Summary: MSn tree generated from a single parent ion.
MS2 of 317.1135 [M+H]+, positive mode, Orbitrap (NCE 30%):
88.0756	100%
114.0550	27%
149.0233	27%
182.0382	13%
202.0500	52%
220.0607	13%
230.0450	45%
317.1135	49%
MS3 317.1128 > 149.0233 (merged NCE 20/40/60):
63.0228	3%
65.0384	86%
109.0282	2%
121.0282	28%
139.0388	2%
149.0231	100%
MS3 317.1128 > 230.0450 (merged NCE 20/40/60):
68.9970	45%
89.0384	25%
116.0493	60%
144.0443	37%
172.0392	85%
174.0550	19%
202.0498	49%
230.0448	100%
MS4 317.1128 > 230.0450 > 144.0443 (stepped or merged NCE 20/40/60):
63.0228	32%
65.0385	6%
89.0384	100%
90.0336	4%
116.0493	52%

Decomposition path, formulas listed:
C16H17N2O5+ -(C4H9NO)-> C12H8NO4+ -(C3H2O3)-> C9H6NO+
FORMULA	C16H16N2O5
SMILES	O=C(Cc1cc(-c2ccc3c(c2)OCO3)on1)N1CCOCC1
